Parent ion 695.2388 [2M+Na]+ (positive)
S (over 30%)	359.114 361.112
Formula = C17H21ClN2O3
Instrument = Bruker timsTOF Pro 2
Collision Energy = 40 eV
Ccs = 258.1
